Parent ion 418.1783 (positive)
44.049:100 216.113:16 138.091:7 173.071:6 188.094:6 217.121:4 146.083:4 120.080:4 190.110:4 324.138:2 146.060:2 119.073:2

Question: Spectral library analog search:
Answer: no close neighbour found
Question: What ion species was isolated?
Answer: [M+H]+
Question: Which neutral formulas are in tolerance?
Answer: C22H20FN7O (-0.8 ppm), C21H27N3O4S (-2.9 ppm), C20H25FN5O2P (-4.7 ppm); 66 CHNOPSFCl formulas within 5 ppm
Question: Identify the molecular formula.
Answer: C21H27N3O4S
Question: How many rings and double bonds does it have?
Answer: 10
Question: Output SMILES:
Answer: CCCS(=O)(=O)N1CCc2ccc(NC(=O)NCCOc3ccccc3)cc2C1
Question: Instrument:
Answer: Orbitrap ID-X
Question: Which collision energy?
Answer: NCE 60
